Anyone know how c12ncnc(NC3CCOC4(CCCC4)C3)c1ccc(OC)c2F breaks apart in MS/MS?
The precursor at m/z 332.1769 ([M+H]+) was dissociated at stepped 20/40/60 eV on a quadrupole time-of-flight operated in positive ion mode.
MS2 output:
S (>30%): 194.073 [C9H9FN3O+] / 332.178 [C18H23FN3O2+] | M (5-30%): 151.055 / 179.051 / 220.089 [C11H11FN3O+] / 232.089 [C12H11FN3O+] / 250.099 [C12H13FN3O2+] | W (<5%): 85.066 [C5H9O+] / 93.071 / 164.039 [C8H5FN2O+] / 177.047 [C9H6FN2O+] / 178.055 [C9H7FN2O+] / 193.078 / 205.069 / 217.065
Collision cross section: 181.4
